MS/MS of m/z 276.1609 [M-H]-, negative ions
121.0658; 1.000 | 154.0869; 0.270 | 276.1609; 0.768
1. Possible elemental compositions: C16H23NO3 (+1.4 ppm), C13H24FNO4 (-2.7 ppm), C14H20FN5 (-7.6 ppm); 8 CHNOPSFCl formulas within 10 ppm
2. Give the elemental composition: C16H23NO3
3. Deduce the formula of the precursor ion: C16H22NO3-
4. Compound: 1-[2-(2,5-dimethylphenoxy)ethyl]piperidine-3-carboxylic acid
5. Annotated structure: C(CN1CCCC(C(=O)O)C1)Oc1cc(C)ccc1C
6. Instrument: Bruker timsTOF Pro 2
7. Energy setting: 20 eV
8. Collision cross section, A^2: 169.9
